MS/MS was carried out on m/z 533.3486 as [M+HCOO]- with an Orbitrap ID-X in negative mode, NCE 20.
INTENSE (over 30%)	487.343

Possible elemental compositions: C30H48O5 (+0.5 ppm), C28H50F2O2S (+0.9 ppm), C23H46ClFN8 (-2.9 ppm), C23H45FN6O4 (+3.6 ppm); 23 CHNOPSFCl formulas within 5 ppm. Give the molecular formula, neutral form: C30H48O5. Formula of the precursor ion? C31H49O7-. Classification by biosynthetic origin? Terpenoids > Triterpenoids > Friedelane triterpenoids. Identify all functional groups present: carboxylic acid, alcohol. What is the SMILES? CC1C23CCC4C(C)(CCC5(C)C6CC(C)(C(=O)O)CCC6(C)CCC45C)C2CC(O)C1(O)OC3. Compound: Orthosphenic acid. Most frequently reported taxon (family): Celastraceae.
